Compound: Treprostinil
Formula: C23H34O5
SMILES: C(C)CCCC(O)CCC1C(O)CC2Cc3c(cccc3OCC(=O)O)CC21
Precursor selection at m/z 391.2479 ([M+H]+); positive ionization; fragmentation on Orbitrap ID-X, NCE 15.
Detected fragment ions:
151.1481	15	C11H19+
191.0701	15	C11H11O3+
203.0703	20	C12H11O3+
215.0704	10	C13H11O3+
217.0859	11	C13H13O3+
243.1014	48	C15H15O3+
257.1169	17	C16H17O3+
355.2264	100	C23H31O3+
